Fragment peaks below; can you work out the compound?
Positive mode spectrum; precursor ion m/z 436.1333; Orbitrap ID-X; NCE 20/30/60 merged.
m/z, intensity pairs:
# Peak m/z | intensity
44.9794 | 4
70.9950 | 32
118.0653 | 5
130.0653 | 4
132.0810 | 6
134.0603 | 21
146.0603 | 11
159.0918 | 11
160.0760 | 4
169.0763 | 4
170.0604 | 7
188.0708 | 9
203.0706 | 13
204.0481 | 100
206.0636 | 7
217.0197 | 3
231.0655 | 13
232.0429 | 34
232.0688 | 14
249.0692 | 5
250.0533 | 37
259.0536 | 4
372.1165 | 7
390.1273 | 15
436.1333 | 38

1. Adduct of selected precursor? [M+H]+
2. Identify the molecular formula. C23H21N3O4S
3. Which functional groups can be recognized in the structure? carboxylic acid, amide, methoxy, benzene ring, indole, thiazole
4. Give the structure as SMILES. COc1ccccc1-c1nc(CC(=O)NC(Cc2c[nH]c3ccccc23)C(=O)O)cs1
